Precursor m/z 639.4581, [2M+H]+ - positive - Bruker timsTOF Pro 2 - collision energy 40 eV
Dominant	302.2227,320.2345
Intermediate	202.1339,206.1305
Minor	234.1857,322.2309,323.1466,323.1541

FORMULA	C18H29N3O2
PRECURSOR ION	C36H59N6O4+
RDBE	6
NAME	1-{2-[(1-hydroxycyclohexyl)methyl]piperidin-1-yl}-3-(1H-imidazol-1-yl)propan-1-one
SMILES	C1CCC(CC2(O)CCCCC2)N(C(=O)CCn2ccnc2)C1
